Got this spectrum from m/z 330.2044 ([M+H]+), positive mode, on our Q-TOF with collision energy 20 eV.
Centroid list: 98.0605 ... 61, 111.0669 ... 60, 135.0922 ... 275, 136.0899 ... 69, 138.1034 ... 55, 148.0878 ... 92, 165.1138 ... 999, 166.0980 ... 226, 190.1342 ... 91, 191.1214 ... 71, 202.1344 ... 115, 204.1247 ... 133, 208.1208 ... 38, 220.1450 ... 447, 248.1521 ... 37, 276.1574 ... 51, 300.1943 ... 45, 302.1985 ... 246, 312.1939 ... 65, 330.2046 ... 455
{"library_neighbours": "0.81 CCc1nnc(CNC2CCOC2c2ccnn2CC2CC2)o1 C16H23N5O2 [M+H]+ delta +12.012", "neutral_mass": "329.1964", "formula": "C16H23N7O", "fragments": "220.1450 C12H18N3O+; 165.1138 C8H13N4+; 135.0922 C8H11N2+", "smiles": "c1cc(C2OCCC2NCc2nnnn2C2CC2)n(CC2CC2)n1"}
